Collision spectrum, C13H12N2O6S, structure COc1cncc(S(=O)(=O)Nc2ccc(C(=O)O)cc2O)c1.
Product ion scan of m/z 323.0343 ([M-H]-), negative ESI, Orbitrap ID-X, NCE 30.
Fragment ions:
'78.034': 3 C5H4N-
'106.029': 2 C6H4NO-
'108.045': 8 C6H6NO-
'124.040': 16 C6H6NO2-
'150.019': 40 C7H4NO3-
'172.007': 100 C6H6NO3S-
